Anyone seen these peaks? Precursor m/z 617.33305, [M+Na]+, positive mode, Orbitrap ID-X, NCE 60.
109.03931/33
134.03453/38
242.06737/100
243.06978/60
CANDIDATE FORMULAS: C31H43FN8O3 (-0.6 ppm), C25H53F3N4O4S2 (-3.7 ppm), C25H45F3N8O5 (-4.5 ppm); 154 CHNOPSFCl formulas within 5 ppm
FORMULA: C31H43FN8O3
SMILES: NCCOCCOCCNC(=O)Cc1ccc(Nc2nc(NCc3ccc(F)cc3)nc(NCC3CCCCC3)n2)cc1
NAME: AP-III-a4
